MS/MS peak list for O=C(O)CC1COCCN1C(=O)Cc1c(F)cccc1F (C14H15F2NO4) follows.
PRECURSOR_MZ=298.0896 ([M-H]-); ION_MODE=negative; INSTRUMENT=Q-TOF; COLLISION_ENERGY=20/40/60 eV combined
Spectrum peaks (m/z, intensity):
intense [>30%]: m/z 144.067 [C6H10NO3-]
moderate [5-30%]: m/z 134.042 [C8H5FN-] 149.029
faint [<5%]: m/z 83.016 127.037 [C7H5F2-] 176.052
CCS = 178.3
